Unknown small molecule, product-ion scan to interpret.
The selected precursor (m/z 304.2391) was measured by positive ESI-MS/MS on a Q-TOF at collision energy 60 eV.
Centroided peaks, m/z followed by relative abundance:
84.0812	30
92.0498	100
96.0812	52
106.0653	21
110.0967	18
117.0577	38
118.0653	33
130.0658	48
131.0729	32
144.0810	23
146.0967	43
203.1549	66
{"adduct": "[M+H]+", "neutral_mass": "303.2311", "precursor_ion": "C18H30N3O+", "fragments": "203.1549 C13H19N2+; 96.0812 C6H10N+; 92.0498 C6H6N+", "diagnostic_ions": "84.0812 = tetrahydropyridinium (piperidine type)", "formula": "C18H29N3O", "rdbe": "6", "groups": "amide, tertiary amine, pyridine, piperidine", "name": "N-(2-methylpropyl)-2-{4-[(pyridin-3-yl)methyl]piperidin-1-yl}propanamide", "smiles": "CC(C)CNC(=O)C(C)N1CCC(Cc2cccnc2)CC1"}
